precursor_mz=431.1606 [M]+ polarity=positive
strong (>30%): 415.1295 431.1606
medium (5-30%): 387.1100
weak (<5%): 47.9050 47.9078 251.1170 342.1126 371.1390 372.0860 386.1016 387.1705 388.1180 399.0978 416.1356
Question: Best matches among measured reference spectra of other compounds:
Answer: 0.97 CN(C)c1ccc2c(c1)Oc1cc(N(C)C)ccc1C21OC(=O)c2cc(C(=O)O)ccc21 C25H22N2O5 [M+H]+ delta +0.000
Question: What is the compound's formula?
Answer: C25H23N2O5+
Question: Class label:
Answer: 1-benzopyrans
Question: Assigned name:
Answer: 5-carboxy methylrhodamine
Question: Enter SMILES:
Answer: CN(C)c1ccc2c(-c3ccc(C(=O)O)cc3C(=O)O)c3ccc(=[N+](C)C)cc-3oc2c1
Question: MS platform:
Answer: Orbitrap ID-X
Question: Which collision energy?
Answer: NCE 20/60/75 merged
